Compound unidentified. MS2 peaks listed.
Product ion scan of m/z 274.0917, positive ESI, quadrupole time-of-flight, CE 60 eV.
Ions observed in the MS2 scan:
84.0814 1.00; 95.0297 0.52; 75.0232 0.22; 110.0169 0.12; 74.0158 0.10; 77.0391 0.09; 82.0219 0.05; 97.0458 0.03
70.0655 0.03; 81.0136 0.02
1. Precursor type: [M+H]+
2. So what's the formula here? C12H16FNO3S
3. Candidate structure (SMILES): COc1ccc(F)cc1S(=O)(=O)N1CCCCC1
